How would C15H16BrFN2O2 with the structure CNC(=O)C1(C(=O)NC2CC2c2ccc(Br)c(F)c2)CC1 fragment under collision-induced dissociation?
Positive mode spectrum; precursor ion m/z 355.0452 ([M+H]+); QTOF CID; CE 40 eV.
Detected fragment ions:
m/z	RelativeIntensity [%]	Annotation
69.0337	7	C4H5O+
78.0337	2	C5H4N+
97.0286	9	C5H5O2+
108.0440	3	C6H6NO+
124.0392	11	C6H6NO2+
126.0550	100	C6H8NO2+
133.0452	17	C9H6F+
134.0531	62	C9H7F+
149.0605	2
186.9559	10	C7H5BrF+
198.0738	3	C13H9FN+
199.0775	3
229.9985	13	C9H10BrFN+
CCS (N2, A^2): 182.7
